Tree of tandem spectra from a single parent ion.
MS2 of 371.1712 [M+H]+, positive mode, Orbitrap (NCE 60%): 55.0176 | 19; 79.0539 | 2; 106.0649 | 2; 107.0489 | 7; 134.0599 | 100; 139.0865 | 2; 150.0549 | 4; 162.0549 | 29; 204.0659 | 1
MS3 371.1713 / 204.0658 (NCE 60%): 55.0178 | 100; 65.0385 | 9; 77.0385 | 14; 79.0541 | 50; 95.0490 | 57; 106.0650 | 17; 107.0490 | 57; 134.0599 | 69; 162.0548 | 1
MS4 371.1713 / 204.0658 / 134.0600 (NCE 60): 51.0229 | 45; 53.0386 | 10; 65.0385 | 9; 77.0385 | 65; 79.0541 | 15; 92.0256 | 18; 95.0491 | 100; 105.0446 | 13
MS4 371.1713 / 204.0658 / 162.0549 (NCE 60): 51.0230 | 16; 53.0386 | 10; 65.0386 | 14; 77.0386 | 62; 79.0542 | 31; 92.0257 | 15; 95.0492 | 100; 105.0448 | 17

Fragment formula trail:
C19H23N4O4+, minus C8H13N3O gives C11H10NO3+, minus C3H2O2 gives C8H8NO+
C19H23N4O4+, minus C8H13N3O gives C11H10NO3+, minus C2H2O gives C9H8NO2+
- What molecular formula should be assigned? C19H22N4O4
- Tentative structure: Cc1noc(C2CCCN(C(=O)CCN3C(=O)COc4ccccc43)C2)n1
